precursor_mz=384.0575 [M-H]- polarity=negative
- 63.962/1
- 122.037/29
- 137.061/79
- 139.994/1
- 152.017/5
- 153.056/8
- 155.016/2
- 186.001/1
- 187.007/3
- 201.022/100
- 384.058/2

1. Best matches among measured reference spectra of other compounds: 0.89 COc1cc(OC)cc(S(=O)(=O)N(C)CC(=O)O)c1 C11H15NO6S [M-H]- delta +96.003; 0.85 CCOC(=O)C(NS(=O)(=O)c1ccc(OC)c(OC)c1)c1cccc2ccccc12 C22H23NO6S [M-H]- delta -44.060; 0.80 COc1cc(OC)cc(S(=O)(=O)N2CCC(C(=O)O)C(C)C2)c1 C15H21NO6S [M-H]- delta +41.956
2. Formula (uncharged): C16H19NO6S2
3. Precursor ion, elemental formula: C16H18NO6S2-
4. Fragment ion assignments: 201.022 C8H9O4S-, 152.017 C7H6NOS-, 137.061 C8H9O2-, 122.037 C7H6O2-
5. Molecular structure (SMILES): O=S(=O)(Nc1sc(C)c(C)c1C(=O)OC)c1cc(OC)cc(OC)c1
6. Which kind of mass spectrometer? Bruker timsTOF Pro 2
7. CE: 40 eV
8. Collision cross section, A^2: 197.8
